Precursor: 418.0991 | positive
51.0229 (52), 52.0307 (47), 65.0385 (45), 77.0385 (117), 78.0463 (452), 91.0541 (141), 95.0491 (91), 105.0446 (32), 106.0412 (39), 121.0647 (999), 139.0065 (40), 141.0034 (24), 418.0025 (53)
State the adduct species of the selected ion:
[M+H]+
Which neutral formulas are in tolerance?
C12H20N9O2PS2 (-0.2 ppm), C14H19ClF3N3O6 (+0.9 ppm), C20H20ClN3O3S (+1.0 ppm), C12H21ClF5N3O3S (+1.4 ppm), C19H9F2N9O (+4.8 ppm); 116 CHNOPSFCl formulas within 5 ppm
Which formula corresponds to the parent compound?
C20H20ClN3O3S
Diagnostic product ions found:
121.0647 = methoxybenzyl, 91.0541 = benzyl/tropylium, 77.0385 = phenyl
Present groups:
imide, methoxy, benzene ring, aryl chloride
SMILES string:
CNC(=S)N(Cc1ccc(OC)cc1)C1CC(=O)N(c2ccc(Cl)cc2)C1=O
MS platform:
Orbitrap ID-X, MSn scans merged into one pseudo-MS2
CE:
NCE 20/40/45/60 merged
